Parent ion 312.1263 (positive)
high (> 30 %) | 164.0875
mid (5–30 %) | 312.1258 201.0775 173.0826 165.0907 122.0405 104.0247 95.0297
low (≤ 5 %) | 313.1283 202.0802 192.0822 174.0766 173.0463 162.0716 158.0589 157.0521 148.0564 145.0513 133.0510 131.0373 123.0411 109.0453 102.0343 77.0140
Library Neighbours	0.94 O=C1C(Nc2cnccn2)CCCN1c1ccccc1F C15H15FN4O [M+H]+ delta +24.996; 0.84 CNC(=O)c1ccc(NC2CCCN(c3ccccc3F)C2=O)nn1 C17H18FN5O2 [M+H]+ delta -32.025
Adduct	[M+H]+
Neutral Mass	311.1182
Candidate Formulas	C16H14FN5O (+2.5 ppm), C19H13N5 (+6.2 ppm), C11H23ClN3O3P (+7.9 ppm), C13H24ClFNO2P (-8.7 ppm); 35 CHNOPSFCl formulas within 10 ppm
Formula	C16H14FN5O
Fragments	201.0775 C10H9N4O+, 192.0822 C11H11FNO+, 173.0826 C9H9N4+, 164.0875 C10H11FN+, 145.0513 C7H5N4+, 122.0405 C7H5FN+, 104.0247 C5H2N3+, 95.0297 C6H4F+
Groups	lactam, nitrile, benzene ring, aryl fluoride
Smiles	N#Cc1cnc(NC2CCCN(c3ccccc3F)C2=O)cn1
Instrument	Bruker timsTOF Pro 2
Collision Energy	stepped 20/40/60 eV
Ccs	175.3
